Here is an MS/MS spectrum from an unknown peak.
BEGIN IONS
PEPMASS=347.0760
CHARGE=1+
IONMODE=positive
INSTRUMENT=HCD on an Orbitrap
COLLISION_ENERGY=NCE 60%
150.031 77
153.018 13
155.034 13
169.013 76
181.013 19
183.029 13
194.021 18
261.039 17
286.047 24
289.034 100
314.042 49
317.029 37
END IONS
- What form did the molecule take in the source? [M+H]+
- Predicted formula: C17H14O8
- Report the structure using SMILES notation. COc1c(O)ccc(O)c1-c1cc(=O)c2c(O)cc(O)c(OC)c2o1
- Compound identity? Ganhuangenin
